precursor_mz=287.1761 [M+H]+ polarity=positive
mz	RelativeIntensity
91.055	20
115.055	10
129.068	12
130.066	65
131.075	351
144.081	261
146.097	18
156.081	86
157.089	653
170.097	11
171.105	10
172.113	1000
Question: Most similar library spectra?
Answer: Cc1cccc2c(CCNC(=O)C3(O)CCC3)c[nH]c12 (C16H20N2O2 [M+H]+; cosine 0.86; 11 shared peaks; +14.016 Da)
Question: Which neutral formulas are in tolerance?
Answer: C8H24FN6O2P (+2.0 ppm), C17H22N2O2 (+2.4 ppm), C15H27O3P (-3.3 ppm), C11H24F2N2O4 (-5.6 ppm), C10H19FN8O (+7.8 ppm); 16 CHNOPSFCl formulas within 10 ppm
Question: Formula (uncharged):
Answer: C17H22N2O2
Question: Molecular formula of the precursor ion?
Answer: C17H23N2O2+
Question: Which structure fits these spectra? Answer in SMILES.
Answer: CC(Cc1cn(C)c2ccccc12)NC(=O)C1CCOC1
Question: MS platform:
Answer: Bruker timsTOF Pro 2
Question: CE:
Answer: 40 eV
Question: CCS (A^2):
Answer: 165.2
